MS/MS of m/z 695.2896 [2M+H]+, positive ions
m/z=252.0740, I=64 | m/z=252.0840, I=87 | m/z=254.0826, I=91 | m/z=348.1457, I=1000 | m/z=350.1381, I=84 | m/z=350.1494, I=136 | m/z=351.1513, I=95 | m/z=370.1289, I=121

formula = C18H22ClN3O2
instrument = Bruker timsTOF Pro 2
collision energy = 40 eV
ccs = 241.8
